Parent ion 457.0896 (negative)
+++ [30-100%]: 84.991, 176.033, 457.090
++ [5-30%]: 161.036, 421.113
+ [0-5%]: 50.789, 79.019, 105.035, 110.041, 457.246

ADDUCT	[M+Cl]-
NEUTRAL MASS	422.1202
CANDIDATE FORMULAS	C19H17F3N4O4 (0.0 ppm), C11H19ClF4N8O3 (-0.7 ppm), C13H23Cl2F3N6O2 (-2.3 ppm); 121 CHNOPSFCl formulas within 5 ppm
FORMULA	C19H17F3N4O4
SMILES	c1coc(-c2ccc(=O)n(CCCNC(=O)Nc3ccc(OC(F)(F)F)cc3)n2)c1
INSTRUMENT	Orbitrap ID-X, MSn scans merged into one pseudo-MS2
COLLISION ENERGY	stepped or merged NCE 15/20/40/60
